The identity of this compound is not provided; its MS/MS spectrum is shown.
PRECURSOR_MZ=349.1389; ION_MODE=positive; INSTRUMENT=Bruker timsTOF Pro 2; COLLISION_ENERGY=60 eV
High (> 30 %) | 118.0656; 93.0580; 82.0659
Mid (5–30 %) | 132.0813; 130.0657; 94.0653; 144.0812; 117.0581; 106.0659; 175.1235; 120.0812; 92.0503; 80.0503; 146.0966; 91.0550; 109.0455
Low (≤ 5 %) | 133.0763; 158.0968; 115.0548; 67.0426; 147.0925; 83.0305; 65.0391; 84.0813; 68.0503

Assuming [M+H]+, what neutral mass results? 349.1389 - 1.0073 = 348.1316 Da.
83 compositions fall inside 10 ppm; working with C18H21FN2O2S (+2.4 ppm; RDBE 9).
Explaining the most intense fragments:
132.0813 C9H10N+, loss of C9H12FNO2S
130.0657 C9H8N+, loss of C9H14FNO2S
118.0656 C8H8N+, loss of C10H14FNO2S
94.0653 C6H8N+, loss of C12H14FNO2S
82.0659 C5H8N+, loss of C13H14FNO2S
Final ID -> Cc1cccc(S(=O)(=O)N2CCC(Cc3cccnc3)CC2)c1F | C18H21FN2O2S
